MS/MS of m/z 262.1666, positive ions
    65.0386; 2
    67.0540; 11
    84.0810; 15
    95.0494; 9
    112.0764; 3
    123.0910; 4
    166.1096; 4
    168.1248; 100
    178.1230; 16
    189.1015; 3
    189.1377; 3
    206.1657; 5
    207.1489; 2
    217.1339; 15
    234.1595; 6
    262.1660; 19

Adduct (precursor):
[M+H]+
Monoisotopic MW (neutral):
261.1590
Candidate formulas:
C13H19N5O (+1.4 ppm), C11H24N3O2P (-4.9 ppm), C12H24ClN3O (-5.6 ppm); 7 CHNOPSFCl formulas within 10 ppm
What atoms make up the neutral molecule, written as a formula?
C13H19N5O
Q: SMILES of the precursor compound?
O=C(C1CC12CC2)N1CCCCC1Cc1nn[nH]n1
Instrument:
Bruker timsTOF Pro 2
Collision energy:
20 eV
Collision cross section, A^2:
158.8
